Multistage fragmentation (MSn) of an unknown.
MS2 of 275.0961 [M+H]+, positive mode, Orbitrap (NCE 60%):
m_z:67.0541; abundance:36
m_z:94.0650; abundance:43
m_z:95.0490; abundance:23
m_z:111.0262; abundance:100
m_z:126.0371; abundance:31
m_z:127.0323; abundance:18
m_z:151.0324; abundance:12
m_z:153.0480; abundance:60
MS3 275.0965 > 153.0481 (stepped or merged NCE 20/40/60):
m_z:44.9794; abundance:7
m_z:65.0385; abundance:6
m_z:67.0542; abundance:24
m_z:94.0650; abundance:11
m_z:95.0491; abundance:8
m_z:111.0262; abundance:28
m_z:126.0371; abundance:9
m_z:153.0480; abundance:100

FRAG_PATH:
C13H15N4OS+ -(C6H6N2O)-> C7H9N2S+
- Determine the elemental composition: C13H14N4OS
- Assigned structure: Nc1nc2c(s1)CC(NC(=O)c1ccncc1)CC2
